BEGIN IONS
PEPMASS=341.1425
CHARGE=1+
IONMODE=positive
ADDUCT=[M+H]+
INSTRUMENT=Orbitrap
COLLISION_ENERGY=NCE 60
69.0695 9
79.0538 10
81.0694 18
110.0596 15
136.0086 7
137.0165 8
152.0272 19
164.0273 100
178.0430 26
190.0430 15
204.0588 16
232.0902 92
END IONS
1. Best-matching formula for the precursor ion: C18H21N4OS+
2. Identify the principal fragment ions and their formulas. 232.0902 C12H14N3S+, 178.0430 C8H8N3S+, 164.0273 C7H6N3S+, 152.0272 C6H6N3S+, 81.0694 C6H9+
3. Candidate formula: C18H20N4OS
4. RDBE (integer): 11
5. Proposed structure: Cc1cnccc1OCC1CCN(c2nc3cnccc3s2)CC1
